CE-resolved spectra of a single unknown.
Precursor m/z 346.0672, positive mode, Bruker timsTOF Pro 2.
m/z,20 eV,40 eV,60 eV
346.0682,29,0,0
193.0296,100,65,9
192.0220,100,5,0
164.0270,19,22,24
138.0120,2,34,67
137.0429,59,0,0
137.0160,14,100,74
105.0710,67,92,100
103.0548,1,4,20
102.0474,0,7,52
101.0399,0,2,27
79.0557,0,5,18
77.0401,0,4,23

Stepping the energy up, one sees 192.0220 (C10H7ClNO+) lose its lead to 105.0710 (C8H9+).
Q: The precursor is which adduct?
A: [M+H]+
Q: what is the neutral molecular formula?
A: C18H16ClNO2S
Q: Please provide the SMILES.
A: Cc1cccc(CS(=O)Cc2coc(-c3ccccc3Cl)n2)c1
Q: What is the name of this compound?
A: 2-(2-chlorophenyl)-4-{[(3-methylphenyl)methanesulfinyl]methyl}-1,3-oxazole
